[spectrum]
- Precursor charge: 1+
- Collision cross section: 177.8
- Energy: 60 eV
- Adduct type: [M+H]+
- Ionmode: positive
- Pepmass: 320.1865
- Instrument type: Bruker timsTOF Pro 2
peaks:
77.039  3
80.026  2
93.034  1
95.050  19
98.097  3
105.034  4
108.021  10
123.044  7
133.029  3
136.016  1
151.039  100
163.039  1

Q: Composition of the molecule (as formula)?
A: C18H25NO4
Q: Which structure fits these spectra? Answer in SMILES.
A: COc1ccc(C(=O)N2CCC(C)(O)CC2)c(OCC2CC2)c1
